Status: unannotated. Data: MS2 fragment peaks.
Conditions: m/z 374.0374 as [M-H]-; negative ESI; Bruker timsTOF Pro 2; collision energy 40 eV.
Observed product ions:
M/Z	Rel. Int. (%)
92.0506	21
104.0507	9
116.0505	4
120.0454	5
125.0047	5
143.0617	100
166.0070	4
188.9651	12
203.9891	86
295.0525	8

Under [M-H]-, neutral M equals 374.0374 + 1.0073 = 375.0447 Da.
Mass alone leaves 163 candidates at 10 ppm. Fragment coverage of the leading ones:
C10H13F4N5O2S2 0.0 ppm, 100%
C14H8F2N7O2P +0.4 ppm, 100%
C17H14ClN3O3S +0.6 ppm, 100%
C9H9F4N5O7 +2.3 ppm, 100%
On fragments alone C17H14ClN3O3S and C9H9F4N5O7 are a draw. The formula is C17H14ClN3O3S (+0.6 ppm, RDBE 12).
Peak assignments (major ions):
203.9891 C7H7ClNO2S-, loss of C10H6N2O
143.0617 C9H7N2-, loss of C8H6ClNO3S
120.0454 C7H6NO-, loss of C10H7ClN2O2S
92.0506 C6H6N-, loss of C11H7ClN2O3S
The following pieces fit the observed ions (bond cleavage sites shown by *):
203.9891 *Nc1ccc(Cl)c(S(C)(=O)=O)c1
143.0617 *c1cnn(-c2ccccc2)c1
The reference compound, CS(=O)(=O)c1cc(NC(=O)c2cnn(-c3ccccc3)c2)ccc1Cl, has the formula C17H14ClN3O3S.
